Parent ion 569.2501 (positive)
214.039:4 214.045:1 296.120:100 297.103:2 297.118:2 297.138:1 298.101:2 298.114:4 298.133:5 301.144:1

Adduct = [2M+Na]+
Neutral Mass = 273.1300
Formula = C15H19N3S
Smiles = Cc1ccccc1-n1cnnc1SCC1(C)CCC1
Name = 3-{[(1-methylcyclobutyl)methyl]sulfanyl}-4-(2-methylphenyl)-4H-1,2,4-triazole
Instrument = Bruker timsTOF Pro 2
Collision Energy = 40 eV
Ccs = 250.3
